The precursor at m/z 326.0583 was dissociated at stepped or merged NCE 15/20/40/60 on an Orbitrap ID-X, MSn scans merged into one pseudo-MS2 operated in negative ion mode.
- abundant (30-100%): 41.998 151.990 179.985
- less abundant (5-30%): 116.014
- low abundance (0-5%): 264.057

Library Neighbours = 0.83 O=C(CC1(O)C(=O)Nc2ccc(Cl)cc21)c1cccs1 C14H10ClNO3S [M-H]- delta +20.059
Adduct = [M-H]-
Formula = C18H14ClNO3
Smiles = c12ccc(Cl)cc1C(O)(C1CCc3ccccc3C1=O)C(=O)N2
